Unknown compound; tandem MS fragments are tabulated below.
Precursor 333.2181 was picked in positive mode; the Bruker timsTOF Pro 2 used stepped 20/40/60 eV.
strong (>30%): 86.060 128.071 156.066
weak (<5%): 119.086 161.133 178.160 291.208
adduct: [M+H]+
neutral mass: 332.2100
formula: C19H28N2O3
smiles: CCc1ccc(C(C)(C)CNC(=O)C2COCCN2C(C)=O)cc1
